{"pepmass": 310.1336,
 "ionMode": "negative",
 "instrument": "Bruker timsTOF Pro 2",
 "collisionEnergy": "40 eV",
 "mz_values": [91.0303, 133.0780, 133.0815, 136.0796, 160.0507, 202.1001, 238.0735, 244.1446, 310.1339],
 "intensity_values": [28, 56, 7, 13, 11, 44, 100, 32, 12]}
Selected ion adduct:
[M-H]-
Which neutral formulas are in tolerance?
C12H23ClFN3O3 (-1.0 ppm), C15H22ClN3O2 (+2.6 ppm), C13H26FNO2S2 (+6.4 ppm), C8H19ClFN9O (+7.6 ppm); 28 CHNOPSFCl formulas within 10 ppm
Which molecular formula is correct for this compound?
C15H22ClN3O2
Which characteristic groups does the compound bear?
amide, alcohol, pyridine, aryl chloride
Which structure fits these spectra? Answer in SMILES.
CCC(CO)Nc1ncc(C(=O)NC2CCCC2)cc1Cl
